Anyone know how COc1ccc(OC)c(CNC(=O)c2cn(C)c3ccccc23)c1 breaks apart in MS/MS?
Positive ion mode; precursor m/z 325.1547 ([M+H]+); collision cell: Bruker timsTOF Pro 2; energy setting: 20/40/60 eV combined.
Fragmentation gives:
strong (>30%): 158.060
medium (5-30%): 77.038 91.054 103.054 121.065 130.065 151.076
weak (<5%): 325.155
Collision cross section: 179.6
